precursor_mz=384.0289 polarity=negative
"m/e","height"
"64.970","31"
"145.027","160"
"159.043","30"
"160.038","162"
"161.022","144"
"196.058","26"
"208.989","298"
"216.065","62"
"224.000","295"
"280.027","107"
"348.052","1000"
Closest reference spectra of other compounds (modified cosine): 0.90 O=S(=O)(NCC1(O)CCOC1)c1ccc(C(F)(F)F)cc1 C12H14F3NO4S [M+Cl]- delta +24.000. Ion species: [M+Cl]-. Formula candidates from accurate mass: C14H14F3NO4S (-0.2 ppm), C10H19ClF2N3O2PS (+0.8 ppm), C11H21ClFNO4S2 (+3.0 ppm), C9H9F6N5O3 (-4.2 ppm), C16H16Cl2F3N (-4.8 ppm); 52 CHNOPSFCl formulas within 5 ppm. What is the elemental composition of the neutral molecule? C14H14F3NO4S. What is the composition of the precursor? C14H14ClF3NO4S-. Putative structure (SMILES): FC(F)(F)c1ccc(S(=O)(=O)NCC(C)(O)c2ccco2)cc1. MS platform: Orbitrap ID-X. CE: stepped or merged NCE 15/20/60.
